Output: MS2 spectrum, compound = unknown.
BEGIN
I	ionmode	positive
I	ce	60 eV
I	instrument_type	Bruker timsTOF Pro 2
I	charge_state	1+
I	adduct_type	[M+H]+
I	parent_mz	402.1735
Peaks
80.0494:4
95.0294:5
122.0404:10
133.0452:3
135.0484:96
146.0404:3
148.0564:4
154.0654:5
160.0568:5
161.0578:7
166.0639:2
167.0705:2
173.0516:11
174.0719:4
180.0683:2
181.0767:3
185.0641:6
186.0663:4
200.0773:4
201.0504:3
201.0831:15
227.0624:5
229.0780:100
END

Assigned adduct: [M+H]+. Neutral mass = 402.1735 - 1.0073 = 401.1662 Da.
Formula: C23H20FN5O, +2.6 ppm, RDBE 16 (one of 99 candidates at 10 ppm).
Major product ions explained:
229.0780 C13H10FN2O+, loss of C10H11N3
227.0624 C13H8FN2O+, loss of C10H13N3
201.0831 C12H10FN2+, loss of C11H11N3O
185.0641 C12H8FN+, loss of C11H13N4O
173.0516 C10H6FN2+, loss of C13H15N3O
Conclusion: 1-(2-fluorophenyl)-N-[3-(5-methyl-1H-pyrazol-1-yl)phenyl]-1H,4H,5H,6H-cyclopenta[c]pyrazole-3-carboxamide, C23H20FN5O, n1ccc(C)n1-c1cccc(NC(=O)c2nn(-c3ccccc3F)c3c2CCC3)c1.
